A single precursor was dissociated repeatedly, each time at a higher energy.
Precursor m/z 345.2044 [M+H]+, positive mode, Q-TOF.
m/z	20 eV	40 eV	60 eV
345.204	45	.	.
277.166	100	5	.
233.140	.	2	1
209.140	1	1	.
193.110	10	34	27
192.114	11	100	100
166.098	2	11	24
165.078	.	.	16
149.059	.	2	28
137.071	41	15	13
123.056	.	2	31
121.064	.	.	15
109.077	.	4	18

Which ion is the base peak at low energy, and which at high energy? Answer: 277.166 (C14H21N4O2+) and 192.114 (C10H14N3O+), respectively.
Fragment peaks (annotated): 277.166 C14H21N4O2+, 193.110 C9H13N4O+, 192.114 C10H14N3O+, 166.098 C8H12N3O+, 137.071 C7H9N2O+, 123.056 C6H7N2O+, 121.064 C8H9O+, 109.077 C6H9N2+
Neutral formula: C17H24N6O2
Identify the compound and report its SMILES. COc1cc(C)nc(N2CCN(C(=O)CCCn3cccn3)CC2)n1
